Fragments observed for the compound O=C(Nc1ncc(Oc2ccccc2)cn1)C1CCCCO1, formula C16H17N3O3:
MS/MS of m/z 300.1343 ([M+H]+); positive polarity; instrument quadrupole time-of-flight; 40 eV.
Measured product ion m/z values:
67.055 [6]
85.066 [28]
95.049 [4]
146.061 [5]
171.056 [4]
188.083 [100]
200.083 [3]
214.062 [4]
226.098 [9]
240.078 [5]
254.094 [4]
282.124 [3]
Collision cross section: 173.6
